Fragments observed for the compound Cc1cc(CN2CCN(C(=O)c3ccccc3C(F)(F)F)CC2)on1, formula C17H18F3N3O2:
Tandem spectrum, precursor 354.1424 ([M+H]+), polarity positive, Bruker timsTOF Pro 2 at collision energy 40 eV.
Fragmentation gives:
m/z 173.022 y 1000
m/z 145.027 y 146
m/z 271.106 y 107
m/z 242.079 y 59
